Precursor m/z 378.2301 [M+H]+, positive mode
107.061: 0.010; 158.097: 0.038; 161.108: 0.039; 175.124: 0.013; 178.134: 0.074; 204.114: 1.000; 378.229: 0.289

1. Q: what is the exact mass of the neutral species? 377.2216
2. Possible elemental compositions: C19H28FN5O2 (+0.3 ppm), C14H29ClFN9 (+2.6 ppm), C22H27N5O (+3.3 ppm), C22H35NS2 (+4.6 ppm), C11H29F2N7O5 (+8.0 ppm); 32 CHNOPSFCl formulas within 10 ppm
3. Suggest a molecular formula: C22H27N5O
4. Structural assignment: Cc1cccc2[nH]cc(CCNC(=O)NC3CCN(c4ccccn4)CC3)c12
5. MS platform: Bruker timsTOF Pro 2
6. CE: 20 eV
